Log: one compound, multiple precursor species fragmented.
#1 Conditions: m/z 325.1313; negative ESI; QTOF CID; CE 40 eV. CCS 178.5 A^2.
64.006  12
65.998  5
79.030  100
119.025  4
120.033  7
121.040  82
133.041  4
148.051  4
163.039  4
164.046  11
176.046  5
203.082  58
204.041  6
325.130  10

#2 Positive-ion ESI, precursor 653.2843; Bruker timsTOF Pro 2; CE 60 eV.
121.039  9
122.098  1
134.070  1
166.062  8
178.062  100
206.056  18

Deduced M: 326.1386 from 325.1313 as [M-H]-; 326.1385 from 653.2843 as [2M+H]+.
{"formula": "C17H18N4O3", "fragments": "from the [2M+H]+ precursor, 206.056 C9H8N3O3+; 178.062 C8H8N3O2+; 166.062 C7H8N3O2+; 121.039 C6H5N2O+", "smiles": "Cc1ccc(NC(=O)Cn2c(=O)c(C#N)c(C)n(C)c2=O)c(C)c1"}
